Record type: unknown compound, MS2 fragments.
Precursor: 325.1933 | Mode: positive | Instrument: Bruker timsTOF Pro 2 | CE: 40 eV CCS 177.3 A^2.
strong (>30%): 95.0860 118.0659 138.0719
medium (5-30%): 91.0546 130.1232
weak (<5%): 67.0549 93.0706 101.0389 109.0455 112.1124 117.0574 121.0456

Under [M+H]+, neutral M equals 325.1933 - 1.0073 = 324.1860 Da.
Mass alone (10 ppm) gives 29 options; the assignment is C17H25FN2O3, error +3.4 ppm, RDBE 6.
Here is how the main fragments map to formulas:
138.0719 C8H9FN+, loss of C9H17NO3
130.1232 C7H16NO+, loss of C10H10FNO2
121.0456 C8H6F+, loss of C9H20N2O3
95.0860 C7H11+, loss of C10H15FN2O3
91.0546 C7H7+, loss of C10H19FN2O3; benzyl/tropylium
Likely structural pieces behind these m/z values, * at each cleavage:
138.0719 *NCC(*)c1ccc(F)cc1
130.1232 *NC1CCCCC1CO
121.0456 *CC(*)c1ccc(F)cc1
95.0860 *CC1CCCCC1*
This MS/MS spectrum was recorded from COC(CNC(=O)NC1CCCCC1CO)c1ccc(F)cc1, which has the formula C17H25FN2O3.
